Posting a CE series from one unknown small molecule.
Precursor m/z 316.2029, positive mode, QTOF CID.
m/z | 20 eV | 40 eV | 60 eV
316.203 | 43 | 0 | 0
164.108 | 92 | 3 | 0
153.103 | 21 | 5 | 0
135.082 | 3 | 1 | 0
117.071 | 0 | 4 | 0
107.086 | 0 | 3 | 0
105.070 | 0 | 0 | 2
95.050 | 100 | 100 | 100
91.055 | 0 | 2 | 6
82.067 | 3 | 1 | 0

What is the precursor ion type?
[M+H]+
Product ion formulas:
164.108 C10H14NO+; 153.103 C8H13N2O+; 95.050 C6H7O+
Composition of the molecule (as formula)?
C18H25N3O2
SMILES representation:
Cc1ccoc1CN1CCC(Oc2ccnc(CN(C)C)c2)C1
Compound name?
dimethyl({[4-({1-[(3-methylfuran-2-yl)methyl]pyrrolidin-3-yl}oxy)pyridin-2-yl]methyl})amine
